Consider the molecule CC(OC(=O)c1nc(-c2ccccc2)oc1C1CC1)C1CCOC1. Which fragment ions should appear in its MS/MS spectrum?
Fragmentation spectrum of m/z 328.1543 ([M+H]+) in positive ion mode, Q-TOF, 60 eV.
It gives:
Product m/z	rel_int
184.0762	100
104.0504	85
103.0548	44
129.0703	28
156.0817	18
116.0501	18
128.0625	16
115.0543	15
77.0393	12
81.0707	8
79.0550	7
144.0448	6
105.0343	6
142.0654	6
127.0547	5
69.0701	5
